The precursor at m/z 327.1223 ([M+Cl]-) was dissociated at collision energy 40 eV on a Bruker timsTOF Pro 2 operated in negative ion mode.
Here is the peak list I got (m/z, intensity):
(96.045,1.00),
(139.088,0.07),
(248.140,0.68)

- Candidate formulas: C9H21ClN8O (+0.7 ppm), C12H22F2N4S (-1.5 ppm), C14H20N4O3 (-2.2 ppm), C14H23ClF2N2 (+3.8 ppm), C12H19F3N4O (+6.2 ppm); 15 CHNOPSFCl formulas within 10 ppm
- Elemental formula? C14H20N4O3
- What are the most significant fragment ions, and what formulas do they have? 248.140 C13H18N3O2-; 139.088 C7H11N2O-; 96.045 C5H6NO-
- SMILES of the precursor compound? CCn1cc(CNC(=O)C23CCC2CNC3)c(=O)[nH]c1=O
